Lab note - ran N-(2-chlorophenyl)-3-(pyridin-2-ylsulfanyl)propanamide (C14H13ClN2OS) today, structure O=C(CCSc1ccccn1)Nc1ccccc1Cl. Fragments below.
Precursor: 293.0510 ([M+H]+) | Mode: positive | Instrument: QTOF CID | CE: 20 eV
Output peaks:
293.052 25 C14H14ClN2OS+
182.037 565 C9H9ClNO+
166.033 236 C8H8NOS+
112.022 999 C5H6NS+
CCS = 164.3
